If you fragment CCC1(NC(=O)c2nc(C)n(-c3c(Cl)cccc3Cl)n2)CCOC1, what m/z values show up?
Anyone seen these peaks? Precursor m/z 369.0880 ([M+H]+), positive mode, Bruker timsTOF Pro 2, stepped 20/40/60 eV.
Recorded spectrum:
{"Mz": [99.0808, 132.9612, 144.9612, 172.9675, 184.9674, 212.9626, 253.0048, 253.9895, 271.0159, 272.0096, 369.0885], "abundance": [0.044, 0.096, 0.051, 0.066, 0.347, 0.051, 0.052, 1.000, 0.805, 0.126, 0.489], "ann": ["C6H11O+", "", "C6H3Cl2+", "", "", "", "", "C10H6Cl2N3O+", "C10H9Cl2N4O+", "", "C16H19Cl2N4O2+"]}
Ion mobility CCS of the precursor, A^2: 184.3
